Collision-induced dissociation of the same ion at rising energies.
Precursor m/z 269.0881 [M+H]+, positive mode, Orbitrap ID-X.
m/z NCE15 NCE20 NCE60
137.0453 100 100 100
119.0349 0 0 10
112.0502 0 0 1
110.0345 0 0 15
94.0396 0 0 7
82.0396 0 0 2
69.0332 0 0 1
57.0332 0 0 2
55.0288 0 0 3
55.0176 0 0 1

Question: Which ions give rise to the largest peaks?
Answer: 137.0453 C5H5N4O+
Question: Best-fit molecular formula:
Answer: C10H12N4O5
Question: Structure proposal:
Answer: C1(n2cnc3c(=O)nc[nH]c32)OC(CO)C(O)C1O
Question: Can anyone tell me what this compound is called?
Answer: inosine
